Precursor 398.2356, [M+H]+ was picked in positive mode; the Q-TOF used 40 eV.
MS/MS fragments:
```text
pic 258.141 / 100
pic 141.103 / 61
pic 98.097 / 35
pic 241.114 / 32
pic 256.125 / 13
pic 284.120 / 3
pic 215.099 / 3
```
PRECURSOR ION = C22H29FN5O+
FRAGMENTS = 258.141 C15H17FN3+, 256.125 C15H15FN3+, 241.114 C15H14FN2+, 141.103 C7H13N2O+, 98.097 C6H12N+
FORMULA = C22H28FN5O
RDBE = 11
SMILES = O=C(NC1CCCCNC1)N1CCC(c2nccc(-c3ccc(F)cc3)n2)CC1
NAME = N-(azepan-3-yl)-4-[4-(4-fluorophenyl)pyrimidin-2-yl]piperidine-1-carboxamide
